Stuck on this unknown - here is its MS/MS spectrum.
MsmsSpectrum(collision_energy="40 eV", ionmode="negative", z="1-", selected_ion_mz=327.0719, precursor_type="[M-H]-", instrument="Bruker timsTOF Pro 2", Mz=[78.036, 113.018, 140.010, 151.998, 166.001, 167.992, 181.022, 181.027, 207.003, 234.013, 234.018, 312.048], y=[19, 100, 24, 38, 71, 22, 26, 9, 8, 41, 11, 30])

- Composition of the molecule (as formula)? C16H13FN4OS
- functional_groups: amide; benzene ring; pyridine; imidazole; aryl fluoride
- Can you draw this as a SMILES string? Cn1ccnc1Sc1ccc(F)cc1NC(=O)c1cccnc1
